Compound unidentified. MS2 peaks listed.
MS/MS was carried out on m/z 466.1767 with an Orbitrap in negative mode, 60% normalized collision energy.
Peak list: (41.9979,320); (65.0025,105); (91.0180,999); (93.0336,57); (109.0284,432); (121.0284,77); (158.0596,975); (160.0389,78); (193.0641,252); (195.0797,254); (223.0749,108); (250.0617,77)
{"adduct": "[M-H]-", "neutral_mass": "467.1845", "precursor_ion": "C28H24N3O4-", "fragments": "41.9979 CNO-", "diagnostic_ions": "41.9979 = cyanate", "formula": "C28H25N3O4", "rdbe": "18", "groups": "amide, lactam, benzene ring, indole", "smiles": "CN1C(=O)c2ccccc2C(C(=O)NCCc2c[nH]c3ccccc23)C1c1ccc2c(c1)OCO2"}
